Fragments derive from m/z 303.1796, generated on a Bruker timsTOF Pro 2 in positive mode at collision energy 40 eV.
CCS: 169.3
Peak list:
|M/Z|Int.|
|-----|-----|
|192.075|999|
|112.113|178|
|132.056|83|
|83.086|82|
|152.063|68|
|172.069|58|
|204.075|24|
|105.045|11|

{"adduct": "[M+H]+", "formula": "C14H21F3N4", "groups": "secondary amine, trifluoromethyl", "smiles": "FC(F)(F)C1CCCn2c(CNC3CCCCC3)nnc21", "name": "N-{[8-(trifluoromethyl)-5H,6H,7H,8H-[1,2,4]triazolo[4,3-a]pyridin-3-yl]methyl}cyclohexanamine"}
